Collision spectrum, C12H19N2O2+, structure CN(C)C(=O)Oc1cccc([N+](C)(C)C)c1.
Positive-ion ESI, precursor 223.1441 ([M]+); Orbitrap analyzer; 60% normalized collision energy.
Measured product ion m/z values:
72.0440;100 208.1211;6 151.0991;5 150.0913;3
